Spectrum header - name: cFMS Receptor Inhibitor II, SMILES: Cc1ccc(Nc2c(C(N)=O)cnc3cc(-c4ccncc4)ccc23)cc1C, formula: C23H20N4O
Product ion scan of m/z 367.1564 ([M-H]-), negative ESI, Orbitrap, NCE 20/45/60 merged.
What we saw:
strong (>30%): 324.149 367.155
medium (5-30%): 41.998 220.088 322.134
weak (<5%): 349.144
